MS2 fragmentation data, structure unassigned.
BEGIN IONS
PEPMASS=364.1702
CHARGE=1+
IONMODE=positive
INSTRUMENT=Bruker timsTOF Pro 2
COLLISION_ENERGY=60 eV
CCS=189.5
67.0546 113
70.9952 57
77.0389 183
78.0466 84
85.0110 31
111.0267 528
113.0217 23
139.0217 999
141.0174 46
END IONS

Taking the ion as [M+H]+, the neutral mass is 364.1702 - 1.0073 = 363.1629 Da.
Considering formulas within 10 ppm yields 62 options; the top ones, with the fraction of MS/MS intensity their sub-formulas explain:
C13H20F3N7O2 -0.4 ppm, 100%
C18H25N3O3S +3.5 ppm, 100%
C18H25F4NS -4.0 ppm, 100%
C16H27F2N3S2 +4.1 ppm, 100%
Peak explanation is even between C18H25N3O3S and C13H20F3N7O2. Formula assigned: C18H25N3O3S (+3.5 ppm, RDBE 8).
Annotated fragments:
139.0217 C7H7OS+, loss of C11H19N3O2
111.0267 C6H7S+, loss of C12H19N3O3
78.0466 C6H6+, loss of C12H20N3O3S
77.0389 C6H5+, loss of C12H21N3O3S
67.0546 C5H7+, loss of C13H19N3O3S
Which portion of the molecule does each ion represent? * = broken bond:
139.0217 *C(=O)c1cc(C)sc1C
111.0267 *c1cc(C)sc1C
Candidate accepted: Cc1cc(C(=O)NC(c2nc(C(C)C)no2)C2CCOCC2)c(C)s1, C18H25N3O3S.
